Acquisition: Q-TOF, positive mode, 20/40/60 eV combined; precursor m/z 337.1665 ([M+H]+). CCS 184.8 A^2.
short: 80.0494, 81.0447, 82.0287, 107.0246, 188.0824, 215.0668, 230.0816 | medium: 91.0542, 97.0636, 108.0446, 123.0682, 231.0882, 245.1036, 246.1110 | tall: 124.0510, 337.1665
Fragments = 246.1110 C12H14N4O2+; 245.1036 C12H13N4O2+; 124.0510 C5H6N3O+; 123.0682 C5H7N4+; 91.0542 C7H7+
Neutral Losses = C7H8 (toluene) to 245.1036
Formula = C19H20N4O2
Groups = amide; methoxy; aniline nitrogen; benzene ring; pyrazole
Smiles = COc1ccc(N(Cc2ccccc2)C(=O)c2cnn(C)c2N)cc1
